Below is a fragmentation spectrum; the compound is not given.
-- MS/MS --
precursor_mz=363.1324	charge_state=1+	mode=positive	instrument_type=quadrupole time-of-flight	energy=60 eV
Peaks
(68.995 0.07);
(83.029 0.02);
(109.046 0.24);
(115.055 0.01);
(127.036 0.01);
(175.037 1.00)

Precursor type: [M+H]+
What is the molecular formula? C19H17F3N2O2
What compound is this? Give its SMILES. CN(Cc1ccc(OC(F)(F)F)cc1)C(=O)NCC#Cc1ccccc1
Compound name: 3-methyl-1-(3-phenylprop-2-yn-1-yl)-3-{[4-(trifluoromethoxy)phenyl]methyl}urea
